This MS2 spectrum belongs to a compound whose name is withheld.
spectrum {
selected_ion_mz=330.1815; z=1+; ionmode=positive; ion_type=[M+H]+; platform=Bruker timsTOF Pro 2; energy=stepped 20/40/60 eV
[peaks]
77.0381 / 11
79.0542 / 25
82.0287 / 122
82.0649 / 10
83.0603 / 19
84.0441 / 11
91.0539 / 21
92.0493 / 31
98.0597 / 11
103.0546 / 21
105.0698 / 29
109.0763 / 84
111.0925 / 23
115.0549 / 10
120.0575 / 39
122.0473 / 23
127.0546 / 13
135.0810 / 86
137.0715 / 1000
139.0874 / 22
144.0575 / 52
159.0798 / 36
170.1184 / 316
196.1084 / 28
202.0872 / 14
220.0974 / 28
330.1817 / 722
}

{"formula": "C18H23N3O3", "smiles": "n1c(CC)c(C(=O)N2CC(O)CC2c2cccc(OC)c2)cn1C"}
